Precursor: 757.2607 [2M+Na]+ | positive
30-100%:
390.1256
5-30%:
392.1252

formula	C20H21N3O2S
precursor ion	C40H42N6NaO4S2+
instrument	Bruker timsTOF Pro 2
collision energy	40 eV
ccs	282.8
